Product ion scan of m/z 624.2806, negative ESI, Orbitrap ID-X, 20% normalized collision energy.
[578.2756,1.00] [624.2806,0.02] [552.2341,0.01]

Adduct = [M+HCOO]-
Neutral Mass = 579.2846
Candidate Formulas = C28H50ClNO5S2 (+0.9 ppm), C35H38FN5S (-1.4 ppm), C34H37N5O4 (-3.7 ppm), C29H45N3O5S2 (+4.0 ppm); 168 CHNOPSFCl formulas within 5 ppm
Formula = C34H37N5O4
Class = Anilides
Smiles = Cc1c(NC(=O)c2ccc(C(C)(C)C)cc2)cccc1-c1cn(C)c(=O)c(Nc2ccc(C(=O)N3CCOCC3)cc2)n1
